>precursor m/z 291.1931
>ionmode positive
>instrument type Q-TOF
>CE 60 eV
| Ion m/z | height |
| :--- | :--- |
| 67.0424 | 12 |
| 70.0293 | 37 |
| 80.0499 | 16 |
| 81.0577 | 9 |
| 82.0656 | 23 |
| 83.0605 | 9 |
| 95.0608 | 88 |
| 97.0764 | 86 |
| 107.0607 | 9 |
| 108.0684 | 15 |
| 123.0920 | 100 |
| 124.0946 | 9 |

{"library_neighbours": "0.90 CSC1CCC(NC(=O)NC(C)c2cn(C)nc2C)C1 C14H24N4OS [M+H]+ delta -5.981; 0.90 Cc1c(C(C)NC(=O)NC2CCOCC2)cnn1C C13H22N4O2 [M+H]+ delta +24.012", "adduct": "[M+H]+", "neutral_mass": "290.1855", "formula": "C14H22N6O", "precursor_ion": "C14H23N6O+", "smiles": "CN(Cc1cnn(C)c1)C(=O)NC(C)c1cn(C)nc1C"}
